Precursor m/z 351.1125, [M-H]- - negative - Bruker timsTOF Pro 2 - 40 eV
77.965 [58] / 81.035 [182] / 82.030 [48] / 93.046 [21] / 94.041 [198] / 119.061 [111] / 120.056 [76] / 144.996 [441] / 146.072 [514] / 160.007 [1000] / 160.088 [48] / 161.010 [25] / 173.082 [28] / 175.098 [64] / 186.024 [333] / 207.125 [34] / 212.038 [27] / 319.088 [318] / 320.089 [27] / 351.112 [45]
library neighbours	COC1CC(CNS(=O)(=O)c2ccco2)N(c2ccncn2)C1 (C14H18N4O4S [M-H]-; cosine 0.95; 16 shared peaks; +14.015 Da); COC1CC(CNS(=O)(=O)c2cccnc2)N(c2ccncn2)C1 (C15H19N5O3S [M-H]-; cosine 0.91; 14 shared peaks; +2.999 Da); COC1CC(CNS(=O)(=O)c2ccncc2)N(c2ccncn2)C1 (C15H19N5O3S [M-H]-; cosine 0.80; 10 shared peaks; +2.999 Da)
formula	C15H20N4O4S
fragments	319.088 C14H15N4O3S-; 186.024 C7H8NO3S-; 160.007 C5H6NO3S-; 146.072 C8H8N3-; 144.996 C5H5O3S-
smiles	COC1CC(CNS(=O)(=O)c2ccc(C)o2)N(c2ccncn2)C1
